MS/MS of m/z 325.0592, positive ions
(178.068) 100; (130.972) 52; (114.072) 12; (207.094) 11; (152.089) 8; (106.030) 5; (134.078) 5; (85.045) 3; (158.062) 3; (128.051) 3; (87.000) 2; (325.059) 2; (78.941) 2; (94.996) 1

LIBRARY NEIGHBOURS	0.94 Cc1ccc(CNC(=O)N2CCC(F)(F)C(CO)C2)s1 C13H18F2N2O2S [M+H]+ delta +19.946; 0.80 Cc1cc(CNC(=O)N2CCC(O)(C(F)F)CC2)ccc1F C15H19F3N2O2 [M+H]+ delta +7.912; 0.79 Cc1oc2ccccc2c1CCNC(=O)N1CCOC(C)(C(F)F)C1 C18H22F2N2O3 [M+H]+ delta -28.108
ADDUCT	[M+H]+
NEUTRAL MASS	324.0511
CANDIDATE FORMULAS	C12H15ClF2N2O2S (+2.6 ppm), C11H10FN6O3P (-5.2 ppm), C9H10F6N2O4 (-7.9 ppm), C13H10F2N4O2S (+8.2 ppm); 100 CHNOPSFCl formulas within 10 ppm
FORMULA	C12H15ClF2N2O2S
PRECURSOR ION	C12H16ClF2N2O2S+
RDBE	5
GROUPS	alcohol; urea; piperidine; thiophene; aryl chloride
SMILES	O=C(NCc1ccc(Cl)s1)N1CCC(F)(F)C(CO)C1
INSTRUMENT	Bruker timsTOF Pro 2
COLLISION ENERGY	stepped 20/40/60 eV
CCS	168.3
